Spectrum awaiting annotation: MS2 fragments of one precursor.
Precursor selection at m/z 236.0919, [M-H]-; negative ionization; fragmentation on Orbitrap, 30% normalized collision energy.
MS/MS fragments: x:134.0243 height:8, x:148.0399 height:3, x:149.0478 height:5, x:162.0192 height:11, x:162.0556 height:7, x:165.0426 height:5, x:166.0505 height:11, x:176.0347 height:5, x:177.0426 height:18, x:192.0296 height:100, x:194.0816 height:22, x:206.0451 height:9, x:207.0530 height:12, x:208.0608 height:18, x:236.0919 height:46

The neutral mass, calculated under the [M-H]- assumption, is 236.0919 + 1.0073 = 237.0992 Da.
5 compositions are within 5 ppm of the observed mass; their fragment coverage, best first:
C12H15NO4 -3.9 ppm, 100%
C10H17F2NOS -3.0 ppm, 90%
C6H16N5O3P +0.4 ppm, 41%
C7H16ClN5O2 -0.3 ppm, 0%
Since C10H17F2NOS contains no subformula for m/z 134.0243, and C12H15NO4 yields C7H4NO2-, the latter is preferred.
Most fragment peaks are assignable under C12H15NO4, so it is kept (-3.9 ppm, RDBE 6).
Annotated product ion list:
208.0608 C10H10NO4-, loss of ethylene (C2H4)
207.0530 C10H9NO4-, loss of C2H5
194.0816 C10H12NO3-, loss of ketene (C2H2O)
192.0296 C9H6NO4-, loss of C3H8
177.0426 C9H7NO3-, loss of C3H7O
Class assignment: Benzoic acids and derivatives
It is Ethopabate, C12H15NO4; SMILES string CCOc1cc(NC(C)=O)ccc1C(=O)OC.
